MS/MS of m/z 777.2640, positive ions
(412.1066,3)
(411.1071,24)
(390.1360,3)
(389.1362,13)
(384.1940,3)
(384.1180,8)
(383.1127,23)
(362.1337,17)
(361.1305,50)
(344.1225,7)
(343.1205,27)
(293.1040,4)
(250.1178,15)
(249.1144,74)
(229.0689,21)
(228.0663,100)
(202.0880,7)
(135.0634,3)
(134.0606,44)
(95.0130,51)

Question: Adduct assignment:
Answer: [2M+H]+
Question: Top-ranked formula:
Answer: C20H16N6O3
Question: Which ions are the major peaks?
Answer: 228.0663 C13H10NO3+, 134.0606 C8H8NO+, 95.0130 C5H3O2+
Question: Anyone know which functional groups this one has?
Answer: amide, benzene ring, furan
Question: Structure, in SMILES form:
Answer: Cc1ccc(C(=O)Nc2cccc(-n3cnnn3)c2)cc1NC(=O)c1ccco1
Question: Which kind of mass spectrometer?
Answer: Bruker timsTOF Pro 2
Question: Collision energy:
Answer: 40 eV
Question: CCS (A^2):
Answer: 277.5
